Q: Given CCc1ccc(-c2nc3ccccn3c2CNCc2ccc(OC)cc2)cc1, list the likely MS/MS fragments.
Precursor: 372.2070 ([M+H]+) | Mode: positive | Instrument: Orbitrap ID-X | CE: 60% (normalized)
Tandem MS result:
121.064 8
195.091 3
208.099 29
223.123 100
235.123 4
250.134 3
